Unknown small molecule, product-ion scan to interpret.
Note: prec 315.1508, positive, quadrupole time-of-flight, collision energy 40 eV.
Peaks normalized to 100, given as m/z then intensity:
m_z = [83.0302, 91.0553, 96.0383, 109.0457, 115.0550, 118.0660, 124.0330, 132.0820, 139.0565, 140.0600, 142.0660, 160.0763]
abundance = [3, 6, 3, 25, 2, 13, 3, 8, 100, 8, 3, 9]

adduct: [M+H]+
neutral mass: 314.1431
precursor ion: C18H20FN2O2+
fragments: 142.0660 C7H9FNO+; 139.0565 C8H8FO+; 109.0457 C7H6F+
diagnostic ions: 109.0457 = fluorobenzyl
formula: C18H19FN2O2
rdbe: 10
groups: lactam; methoxy; secondary amine; benzene ring; aryl fluoride
smiles: COc1ccc(F)c(CNCC2CC(=O)Nc3ccccc32)c1
